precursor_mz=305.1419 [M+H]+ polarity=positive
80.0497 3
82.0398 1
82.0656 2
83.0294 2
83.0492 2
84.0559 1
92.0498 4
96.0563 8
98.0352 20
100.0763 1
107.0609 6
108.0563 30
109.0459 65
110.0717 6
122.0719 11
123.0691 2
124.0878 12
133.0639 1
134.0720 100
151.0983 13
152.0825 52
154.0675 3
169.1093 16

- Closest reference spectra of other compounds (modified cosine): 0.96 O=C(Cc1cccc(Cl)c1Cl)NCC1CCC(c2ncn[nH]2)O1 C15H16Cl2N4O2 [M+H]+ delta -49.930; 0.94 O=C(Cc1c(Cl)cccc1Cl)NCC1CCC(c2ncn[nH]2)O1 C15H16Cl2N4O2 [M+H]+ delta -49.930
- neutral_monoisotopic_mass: 304.1336
- Write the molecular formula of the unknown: C15H17FN4O2
- Write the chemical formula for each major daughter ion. 151.0983 C7H11N4+; 110.0717 C5H8N3+; 109.0459 C7H6F+; 107.0609 C6H7N2+; 98.0352 C3H4N3O+
- Resolved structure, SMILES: O=C(Cc1ccccc1F)NCC1CCC(c2ncn[nH]2)O1
- Instrument: Bruker timsTOF Pro 2
- Which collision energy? 40 eV
- Collision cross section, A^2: 169.3
